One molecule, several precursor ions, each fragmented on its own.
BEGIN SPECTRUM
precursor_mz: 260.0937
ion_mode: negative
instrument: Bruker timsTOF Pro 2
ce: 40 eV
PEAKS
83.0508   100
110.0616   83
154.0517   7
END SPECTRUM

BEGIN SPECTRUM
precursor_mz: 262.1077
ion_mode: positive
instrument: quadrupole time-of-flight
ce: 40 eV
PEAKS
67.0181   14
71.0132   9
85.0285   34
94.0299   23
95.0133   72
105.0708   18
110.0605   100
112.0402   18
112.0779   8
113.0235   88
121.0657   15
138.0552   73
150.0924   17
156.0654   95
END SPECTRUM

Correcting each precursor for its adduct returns 261.1010 from 260.0937 as [M-H]-; 261.1004 from 262.1077 as [M+H]+.
Formula: C14H15NO4
Fragments: from the [M-H]- precursor, 154.0517 C7H8NO3-, 110.0616 C6H8NO-, 83.0508 C5H7O-
Smiles: O=C(O)C1CC1C(=O)N1CCOc2ccccc2C1
